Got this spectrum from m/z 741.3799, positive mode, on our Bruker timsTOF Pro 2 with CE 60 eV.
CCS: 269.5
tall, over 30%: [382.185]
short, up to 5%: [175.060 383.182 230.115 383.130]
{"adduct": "[2M+Na]+", "precursor_ion": "C36H50N10NaO6+", "fragments": "382.185 C18H25N5NaO3+", "formula": "C18H25N5O3", "smiles": "CCn1ncnc1CNC(=O)N1Cc2ccc(OC)cc2OC(C)(C)C1"}
